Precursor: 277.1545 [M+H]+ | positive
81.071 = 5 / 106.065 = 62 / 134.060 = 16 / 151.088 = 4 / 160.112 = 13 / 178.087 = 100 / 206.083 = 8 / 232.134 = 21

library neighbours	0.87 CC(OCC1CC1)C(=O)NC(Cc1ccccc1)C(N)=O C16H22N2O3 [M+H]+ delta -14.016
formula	C15H20N2O3
smiles	CC(OCC1CC1)C(=O)NC(C(N)=O)c1ccccc1
instrument	Bruker timsTOF Pro 2
collision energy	20 eV
ccs	163.4
